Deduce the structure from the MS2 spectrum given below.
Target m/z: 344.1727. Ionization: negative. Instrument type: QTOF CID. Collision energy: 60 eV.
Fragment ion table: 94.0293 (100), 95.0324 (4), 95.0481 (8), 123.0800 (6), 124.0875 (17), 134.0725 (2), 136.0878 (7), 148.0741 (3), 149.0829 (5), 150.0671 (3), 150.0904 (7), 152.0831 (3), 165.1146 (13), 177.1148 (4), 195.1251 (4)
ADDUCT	[M-H]-
NEUTRAL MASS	345.1801
PRECURSOR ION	C17H22N5O3-
FRAGMENTS	165.1146 C8H13N4-, 149.0829 C7H9N4-, 136.0878 C7H10N3-, 124.0875 C6H10N3-, 94.0293 C5H4NO-
FORMULA	C17H23N5O3
RDBE	9
SMILES	CCCc1n[nH]c(C2CN(C(=O)CCn3ccccc3=O)CCO2)n1
